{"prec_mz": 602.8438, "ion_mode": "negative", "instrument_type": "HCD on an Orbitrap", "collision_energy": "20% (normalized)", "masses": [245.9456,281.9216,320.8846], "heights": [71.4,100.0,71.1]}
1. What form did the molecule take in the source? [M+Cl]-
2. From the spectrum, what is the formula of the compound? C16H16Cl4N2O4S4
3. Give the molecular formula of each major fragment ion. 281.9216 C8H6Cl2NO2S2-, 245.9456 C8H5ClNO2S2-
4. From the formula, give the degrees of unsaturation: 8
5. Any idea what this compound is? KC7f2
6. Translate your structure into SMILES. O=S(=O)(NCCSSCCNS(=O)(=O)c1cc(Cl)ccc1Cl)c1cc(Cl)ccc1Cl
